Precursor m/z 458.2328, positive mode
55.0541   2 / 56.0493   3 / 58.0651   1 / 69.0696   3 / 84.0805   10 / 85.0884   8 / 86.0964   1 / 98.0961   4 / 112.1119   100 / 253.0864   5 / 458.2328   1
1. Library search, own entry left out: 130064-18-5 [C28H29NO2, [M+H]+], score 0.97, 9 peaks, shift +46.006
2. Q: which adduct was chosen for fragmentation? [M+H]+
3. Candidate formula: C29H31NO4
4. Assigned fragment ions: 112.1119 C7H14N+, 85.0884 C5H11N+, 84.0805 C5H10N+
5. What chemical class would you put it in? Hydroxyflavonoids
6. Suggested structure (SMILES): CC1=C(c2ccc(O)cc2)C(c2ccc(OCCN3CCCCC3)cc2)Oc2cc(O)ccc21
7. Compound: rac-Acolbifene
8. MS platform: Orbitrap ID-X
9. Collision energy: NCE 45
